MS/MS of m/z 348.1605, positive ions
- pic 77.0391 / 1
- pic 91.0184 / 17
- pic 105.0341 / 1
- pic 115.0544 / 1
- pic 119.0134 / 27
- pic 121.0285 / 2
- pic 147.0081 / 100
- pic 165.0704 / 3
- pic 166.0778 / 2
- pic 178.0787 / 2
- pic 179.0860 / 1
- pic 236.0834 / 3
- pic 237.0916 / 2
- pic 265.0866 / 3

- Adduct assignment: [M+H]+
- MolecularFormula: C22H21NO3
- What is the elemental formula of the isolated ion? C22H22NO3+
- Which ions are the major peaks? 265.0866 C17H13O3+
- SMILES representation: Cc1c(-c2ccccc2)oc2c(C(=O)N3CCCCC3)cccc2c1=O
- Known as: 3-methyl-2-phenyl-8-(piperidine-1-carbonyl)-4H-chromen-4-one
- Instrument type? Bruker timsTOF Pro 2
- Collision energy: 60 eV
- CCS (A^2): 181.7
